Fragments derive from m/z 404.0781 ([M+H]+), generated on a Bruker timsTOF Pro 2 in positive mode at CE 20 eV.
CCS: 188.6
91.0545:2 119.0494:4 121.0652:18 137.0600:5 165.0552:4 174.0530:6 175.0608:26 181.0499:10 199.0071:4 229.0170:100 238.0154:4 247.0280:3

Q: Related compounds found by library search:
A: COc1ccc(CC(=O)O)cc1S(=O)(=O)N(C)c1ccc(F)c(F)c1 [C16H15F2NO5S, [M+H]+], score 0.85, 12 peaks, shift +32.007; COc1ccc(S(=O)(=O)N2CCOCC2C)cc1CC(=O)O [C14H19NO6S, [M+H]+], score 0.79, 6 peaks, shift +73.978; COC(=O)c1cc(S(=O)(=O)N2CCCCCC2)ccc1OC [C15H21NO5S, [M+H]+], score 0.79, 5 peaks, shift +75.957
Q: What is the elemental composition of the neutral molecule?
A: C17H16F3NO5S
Q: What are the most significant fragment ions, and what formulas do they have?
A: 229.0170 C9H9O5S+; 174.0530 C8H7F3N+; 165.0552 C9H9O3+; 137.0600 C8H9O2+; 121.0652 C8H9O+; 119.0494 C8H7O+
Q: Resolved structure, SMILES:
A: COc1ccc(CC(=O)O)cc1S(=O)(=O)Nc1ccc(C)c(C(F)(F)F)c1
